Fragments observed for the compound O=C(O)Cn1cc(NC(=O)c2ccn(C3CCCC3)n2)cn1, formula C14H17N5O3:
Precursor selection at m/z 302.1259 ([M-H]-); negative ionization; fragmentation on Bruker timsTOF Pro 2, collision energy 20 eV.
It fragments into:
- tall: 190.0733; 258.1356; 302.1260
- medium: 108.0810; 135.0918; 178.0985; 241.1091
- short: 122.0350; 161.0722; 175.0615; 231.1242
